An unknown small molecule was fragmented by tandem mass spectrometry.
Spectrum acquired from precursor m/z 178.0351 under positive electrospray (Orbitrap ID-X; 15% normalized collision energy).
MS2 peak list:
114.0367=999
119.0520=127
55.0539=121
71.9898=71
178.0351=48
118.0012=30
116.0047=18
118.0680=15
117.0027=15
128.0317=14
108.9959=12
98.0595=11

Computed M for [M+H]+: 178.0351 - 1.0073 = 177.0278
Mass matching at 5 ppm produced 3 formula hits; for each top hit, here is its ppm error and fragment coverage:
C6H11NOS2 -2.2 ppm, 94%
C5H7NO6 +2.7 ppm, 9%
C6H3N5O2 -4.8 ppm, 1%
Evidence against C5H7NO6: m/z 114.0367 is matched only by C5H8NS+ from C6H11NOS2.
Best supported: C6H11NOS2, mass error -2.2 ppm, RDBE 2.
So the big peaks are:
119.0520 C5H11OS+, loss of CHNS
114.0367 C5H8NS+, loss of CH4OS
71.9898 C2H2NS+, loss of C4H10OS
55.0539 C4H7+, loss of C2H5NOS2
Substructures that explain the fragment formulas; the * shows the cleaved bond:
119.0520 *CCCC[S+](C)[O-]
114.0367 *CCCCN=C=S
71.9898 *CN=C=S
55.0539 *CCCC*
Name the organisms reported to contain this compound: Brassica oleracea, Raphanus sativus, Arabidopsis thaliana
The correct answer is 4-Methylsulfinylbutyl isothiocyanate, C6H11NOS2, SMILES C[S+]([O-])CCCCN=C=S.
Note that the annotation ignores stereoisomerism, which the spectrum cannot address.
